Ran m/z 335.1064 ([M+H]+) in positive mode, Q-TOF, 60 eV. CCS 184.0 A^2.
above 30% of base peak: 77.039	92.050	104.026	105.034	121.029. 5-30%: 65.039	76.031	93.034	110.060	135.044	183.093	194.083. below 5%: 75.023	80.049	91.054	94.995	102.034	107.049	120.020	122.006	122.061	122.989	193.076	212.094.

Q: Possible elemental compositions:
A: C16H18N2O4S (+1.2 ppm), C12H25F2O2PS2 (-3.1 ppm), C18H19ClO4 (+5.8 ppm), C14H15FN6OS (-6.2 ppm), C8H23ClN6O2S2 (-6.3 ppm); 86 CHNOPSFCl formulas within 10 ppm
Q: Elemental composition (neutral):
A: C16H18N2O4S
Q: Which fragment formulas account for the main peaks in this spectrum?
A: 105.034 C7H5O+; 104.026 C7H4O+; 92.050 C6H6N+; 77.039 C6H5+; 76.031 C6H4+
Q: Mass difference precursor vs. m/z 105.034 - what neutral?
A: C9H14N2O3S
Q: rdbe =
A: 9
Q: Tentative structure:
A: COCCS(=O)(=O)c1ccc(C(=O)Nc2cccc(C)n2)cc1
